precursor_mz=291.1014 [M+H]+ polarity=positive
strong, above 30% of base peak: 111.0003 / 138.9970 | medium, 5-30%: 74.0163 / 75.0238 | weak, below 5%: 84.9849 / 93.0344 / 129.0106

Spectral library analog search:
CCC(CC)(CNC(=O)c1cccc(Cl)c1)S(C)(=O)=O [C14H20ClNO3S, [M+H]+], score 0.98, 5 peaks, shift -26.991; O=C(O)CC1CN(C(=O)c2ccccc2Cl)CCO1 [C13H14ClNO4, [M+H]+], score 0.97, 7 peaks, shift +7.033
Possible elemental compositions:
C14H15ClN4O (+2.4 ppm), C11H18F4O2S (-7.7 ppm), C7H9F3N10 (-7.8 ppm), C17H13F3O (+7.8 ppm), C10H21Cl2FN2O2 (-7.9 ppm); 48 CHNOPSFCl formulas within 10 ppm
Based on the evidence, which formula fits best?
C14H15ClN4O
Molecular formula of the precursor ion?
C14H16ClN4O+
Exercise: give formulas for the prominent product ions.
111.0003 C6H4Cl+, 75.0238 C6H3+, 74.0163 C6H2+
Which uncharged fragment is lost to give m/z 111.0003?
C8H12N4O
2D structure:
C1C(n2ccnn2)CCCN1C(=O)c1ccccc1Cl
Instrument:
Bruker timsTOF Pro 2
Energy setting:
60 eV
Collision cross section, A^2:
162.8
